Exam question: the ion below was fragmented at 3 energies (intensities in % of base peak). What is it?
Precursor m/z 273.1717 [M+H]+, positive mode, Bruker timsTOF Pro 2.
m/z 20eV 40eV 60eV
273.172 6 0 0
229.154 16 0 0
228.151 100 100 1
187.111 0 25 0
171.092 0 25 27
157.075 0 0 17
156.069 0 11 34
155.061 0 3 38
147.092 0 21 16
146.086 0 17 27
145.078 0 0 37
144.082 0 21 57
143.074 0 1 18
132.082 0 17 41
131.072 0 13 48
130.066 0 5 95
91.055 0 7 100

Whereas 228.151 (C14H18N3+) is the most intense fragment under gentle conditions, 91.055 (C7H7+) prevails under harsh ones.
Q: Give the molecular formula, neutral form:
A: C15H20N4O
Q: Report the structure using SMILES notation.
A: CCC(Nc1cc(C)n(-c2ccc(C)cc2)n1)C(N)=O
Q: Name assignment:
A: 2-{[5-methyl-1-(4-methylphenyl)-1H-pyrazol-3-yl]amino}butanamide
